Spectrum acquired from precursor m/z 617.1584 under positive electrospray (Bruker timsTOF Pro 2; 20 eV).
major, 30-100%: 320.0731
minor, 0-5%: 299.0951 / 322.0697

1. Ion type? [2M+Na]+
2. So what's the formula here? C14H16FNO3S
3. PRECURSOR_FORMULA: C28H32F2N2NaO6S2+
